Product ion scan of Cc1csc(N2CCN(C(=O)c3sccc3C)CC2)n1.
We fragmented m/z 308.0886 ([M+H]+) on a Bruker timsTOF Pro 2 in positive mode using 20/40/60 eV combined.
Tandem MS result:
97.0110	8	C5H5S+
125.0060	100	C6H5OS+
127.0024	5
308.0888	21	C14H18N3OS2+
CCS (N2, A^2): 167.9
